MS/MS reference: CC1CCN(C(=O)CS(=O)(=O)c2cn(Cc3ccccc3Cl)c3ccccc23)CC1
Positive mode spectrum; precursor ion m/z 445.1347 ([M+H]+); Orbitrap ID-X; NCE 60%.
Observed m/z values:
strong (>30%): 125.015 [C7H6Cl+] 206.096 [C15H12N+]
medium (5-30%): 98.096 [C6H12N+] 100.112 [C6H14N+] 112.112 [C7H14N+] 126.091 [C7H12NO+] 241.065 254.073
